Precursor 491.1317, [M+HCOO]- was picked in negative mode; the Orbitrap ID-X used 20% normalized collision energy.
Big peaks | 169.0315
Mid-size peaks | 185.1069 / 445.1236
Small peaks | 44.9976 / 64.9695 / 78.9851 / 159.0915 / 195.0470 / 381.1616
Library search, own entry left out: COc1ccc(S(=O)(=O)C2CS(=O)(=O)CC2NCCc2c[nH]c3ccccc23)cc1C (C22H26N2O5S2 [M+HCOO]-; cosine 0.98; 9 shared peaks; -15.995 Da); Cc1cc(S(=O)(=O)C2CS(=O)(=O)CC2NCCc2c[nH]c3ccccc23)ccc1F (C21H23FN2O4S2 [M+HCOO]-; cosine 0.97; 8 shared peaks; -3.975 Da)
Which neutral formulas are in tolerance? C22H26N2O4S2 (+0.2 ppm), C13H25F6N4O2PS (-1.1 ppm), C22H24ClFN4OS (-1.9 ppm), C15H23N6O8P (+4.5 ppm); 142 CHNOPSFCl formulas within 5 ppm
So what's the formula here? C22H26N2O4S2
Inferred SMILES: CCc1ccc(S(=O)(=O)C2CS(=O)(=O)CC2NCCc2c[nH]c3ccccc23)cc1
